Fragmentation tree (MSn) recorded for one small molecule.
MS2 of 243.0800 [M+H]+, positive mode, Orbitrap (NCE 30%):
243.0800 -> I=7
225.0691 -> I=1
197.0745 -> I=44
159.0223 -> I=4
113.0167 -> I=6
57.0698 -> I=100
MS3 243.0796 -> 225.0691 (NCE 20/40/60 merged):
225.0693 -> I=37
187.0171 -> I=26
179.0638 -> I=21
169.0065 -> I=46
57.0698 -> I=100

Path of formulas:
C10H15N2O3S+ -(H2O)-> C10H13N2O2S+
{"formula": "C10H14N2O3S", "smiles": "CC(C)(C)C(=O)Nc1nc(CC(=O)O)cs1"}
